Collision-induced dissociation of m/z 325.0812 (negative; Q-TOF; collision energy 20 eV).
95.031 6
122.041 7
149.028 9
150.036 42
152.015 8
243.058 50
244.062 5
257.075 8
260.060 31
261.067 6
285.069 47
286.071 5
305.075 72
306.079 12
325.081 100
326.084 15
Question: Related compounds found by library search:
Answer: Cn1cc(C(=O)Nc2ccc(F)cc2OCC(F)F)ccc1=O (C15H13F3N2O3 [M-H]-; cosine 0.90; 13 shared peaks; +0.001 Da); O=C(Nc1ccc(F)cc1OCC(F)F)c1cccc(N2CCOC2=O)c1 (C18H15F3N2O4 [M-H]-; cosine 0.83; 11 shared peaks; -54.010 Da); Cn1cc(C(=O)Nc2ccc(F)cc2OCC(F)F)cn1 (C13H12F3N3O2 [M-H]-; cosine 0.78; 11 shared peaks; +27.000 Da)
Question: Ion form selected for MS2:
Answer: [M-H]-
Question: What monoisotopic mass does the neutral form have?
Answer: 326.0878
Question: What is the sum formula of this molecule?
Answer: C15H13F3N2O3
Question: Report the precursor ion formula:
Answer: C15H12F3N2O3-
Question: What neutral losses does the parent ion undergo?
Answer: FH (hydrogen fluoride) to 305.075
Question: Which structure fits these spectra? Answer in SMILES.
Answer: Cn1ccc(C(=O)Nc2ccc(F)cc2OCC(F)F)cc1=O
